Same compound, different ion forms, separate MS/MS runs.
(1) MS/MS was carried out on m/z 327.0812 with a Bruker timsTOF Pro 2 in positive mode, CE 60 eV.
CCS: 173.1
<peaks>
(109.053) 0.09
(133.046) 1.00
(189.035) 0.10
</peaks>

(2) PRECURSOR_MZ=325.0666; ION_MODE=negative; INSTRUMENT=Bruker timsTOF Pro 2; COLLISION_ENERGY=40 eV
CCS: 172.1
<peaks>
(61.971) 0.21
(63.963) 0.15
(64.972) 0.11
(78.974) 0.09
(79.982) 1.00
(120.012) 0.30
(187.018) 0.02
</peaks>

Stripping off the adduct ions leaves 326.0739 from 327.0812 as [M+H]+, 326.0739 from 325.0666 as [M-H]-.
Q: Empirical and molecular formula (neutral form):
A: C14H15FN2O4S
Q: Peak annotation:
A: from the [M-H]- precursor, 120.012 C3H6NO2S-, 79.982 H2NO2S-, 64.972 HO2S-, 63.963 O2S-, 61.971 NOS-
Q: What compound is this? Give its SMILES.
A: c1cccc(F)c1-c1ccc(C(=O)NCCCS(N)(=O)=O)o1
